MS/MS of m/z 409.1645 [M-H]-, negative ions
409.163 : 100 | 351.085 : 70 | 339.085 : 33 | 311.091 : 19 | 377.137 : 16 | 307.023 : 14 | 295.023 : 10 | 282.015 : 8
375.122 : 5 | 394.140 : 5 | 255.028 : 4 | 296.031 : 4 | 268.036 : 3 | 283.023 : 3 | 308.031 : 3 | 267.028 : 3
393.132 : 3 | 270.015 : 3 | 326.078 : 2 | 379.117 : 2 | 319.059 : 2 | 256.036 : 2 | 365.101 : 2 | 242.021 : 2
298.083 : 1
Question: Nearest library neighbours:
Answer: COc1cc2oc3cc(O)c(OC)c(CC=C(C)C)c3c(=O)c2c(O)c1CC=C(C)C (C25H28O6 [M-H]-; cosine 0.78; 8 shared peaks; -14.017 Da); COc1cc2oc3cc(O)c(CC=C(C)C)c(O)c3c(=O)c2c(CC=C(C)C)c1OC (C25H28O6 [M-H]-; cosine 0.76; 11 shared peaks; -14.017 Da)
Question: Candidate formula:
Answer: C24H26O6
Question: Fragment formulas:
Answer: 394.140 C23H22O6-, 377.137 C23H21O5-, 375.122 C23H19O5-, 339.085 C19H15O6-, 311.091 C18H15O5-
Question: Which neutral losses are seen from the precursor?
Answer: CH3 (a methyl radical) to 394.140, CH4O (methanol) to 377.137
Question: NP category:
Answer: Shikimates and Phenylpropanoids / Xanthones
Question: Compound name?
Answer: Cratoxyarborenone E
Question: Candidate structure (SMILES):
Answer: COc1c(O)cc2c(=O)c3c(O)cc(O)c(CC=C(C)C)c3oc2c1CC=C(C)C
Question: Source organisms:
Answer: Cratoxylum sumatranum, Cratoxylum arborescens
Question: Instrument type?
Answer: Orbitrap ID-X
Question: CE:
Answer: NCE 20/45/60 merged
